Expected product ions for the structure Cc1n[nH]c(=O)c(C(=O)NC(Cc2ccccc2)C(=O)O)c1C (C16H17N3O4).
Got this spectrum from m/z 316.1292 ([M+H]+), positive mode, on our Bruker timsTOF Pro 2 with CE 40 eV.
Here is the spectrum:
Major:
151.0512
Moderate:
95.0498; 103.0551; 120.0813; 150.0670; 252.1140
Minor:
77.0397; 123.0562; 169.0620
